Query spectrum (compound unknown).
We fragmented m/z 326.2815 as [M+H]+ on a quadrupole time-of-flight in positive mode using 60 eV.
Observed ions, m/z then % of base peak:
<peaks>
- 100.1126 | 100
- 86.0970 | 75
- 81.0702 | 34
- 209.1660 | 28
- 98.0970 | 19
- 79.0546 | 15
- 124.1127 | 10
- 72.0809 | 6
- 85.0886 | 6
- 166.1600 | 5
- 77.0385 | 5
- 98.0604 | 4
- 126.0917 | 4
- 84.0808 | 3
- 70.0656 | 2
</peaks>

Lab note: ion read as [M+H]+, so M = 326.2815 - 1.0073 = 325.2742 Da.
10 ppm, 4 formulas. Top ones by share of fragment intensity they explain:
C18H35N3O2 +4.0 ppm, 96%
C13H33F2N7 -7.2 ppm, 59%
C23H35N -8.4 ppm, 84%
C11H32FN9O +8.7 ppm, 68%
C18H35N3O2 explains m/z 209.1660 as C12H21N2O+, a fragment for which C23H35N has no subformula.
Consensus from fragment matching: C18H35N3O2 (+4.0 ppm error, RDBE 3).
Annotated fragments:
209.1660 C12H21N2O+, loss of C6H15NO
100.1126 C6H14N+, loss of C12H22N2O2
98.0970 C6H12N+, loss of C12H24N2O2
86.0970 C5H12N+, loss of C13H24N2O2
81.0702 C6H9+, loss of C12H27N3O2
Candidate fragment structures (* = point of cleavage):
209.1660 *C(=O)NC1CCC(N2CCCCC2)CC1
100.1126 *N(CC)CC(*)(C)C
86.0970 *N1CCCCC1
81.0702 *C1CCC(*)CC1
The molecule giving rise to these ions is CCN(CC(C)(C)O)C(=O)NC1CCC(N2CCCCC2)CC1 (C18H35N3O2).
